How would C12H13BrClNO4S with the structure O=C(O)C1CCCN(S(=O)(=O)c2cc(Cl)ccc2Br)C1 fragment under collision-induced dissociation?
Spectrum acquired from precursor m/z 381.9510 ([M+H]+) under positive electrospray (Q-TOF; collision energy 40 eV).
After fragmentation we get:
188.910 35
216.917 14
252.873 100
322.957 2
Ion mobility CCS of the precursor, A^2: 165.4
